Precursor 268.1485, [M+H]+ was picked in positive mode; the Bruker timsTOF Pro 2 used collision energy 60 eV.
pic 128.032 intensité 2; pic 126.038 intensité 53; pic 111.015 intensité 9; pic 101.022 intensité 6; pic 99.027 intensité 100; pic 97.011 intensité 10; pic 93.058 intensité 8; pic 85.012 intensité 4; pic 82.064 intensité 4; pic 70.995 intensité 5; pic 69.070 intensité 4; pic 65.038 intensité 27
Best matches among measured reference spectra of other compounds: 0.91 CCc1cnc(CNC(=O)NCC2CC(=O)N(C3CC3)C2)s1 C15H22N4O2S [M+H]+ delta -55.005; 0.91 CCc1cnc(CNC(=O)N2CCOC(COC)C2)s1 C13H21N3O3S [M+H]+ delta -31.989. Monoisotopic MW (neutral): 267.1405. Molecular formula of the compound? C13H21N3OS. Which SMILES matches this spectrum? CCc1cnc(CNC(=O)N(C)C(C)C2CC2)s1. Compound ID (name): 3-(1-cyclopropylethyl)-1-[(5-ethyl-1,3-thiazol-2-yl)methyl]-3-methylurea.
